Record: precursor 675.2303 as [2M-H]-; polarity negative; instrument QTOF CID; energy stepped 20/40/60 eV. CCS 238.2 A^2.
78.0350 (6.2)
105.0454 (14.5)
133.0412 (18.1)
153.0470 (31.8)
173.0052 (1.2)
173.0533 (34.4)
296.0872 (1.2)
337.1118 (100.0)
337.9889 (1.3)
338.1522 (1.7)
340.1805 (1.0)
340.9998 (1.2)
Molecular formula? C15H16F2N4O3. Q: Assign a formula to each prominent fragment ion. 337.1118 C15H15F2N4O3-; 173.0533 C7H7F2N2O-; 153.0470 C7H6FN2O-; 133.0412 C7H5N2O-; 105.0454 C6H5N2-. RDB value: 9. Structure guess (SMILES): Cc1noc(C2CC2)c1NC(=O)Nc1cccnc1OCC(F)F.
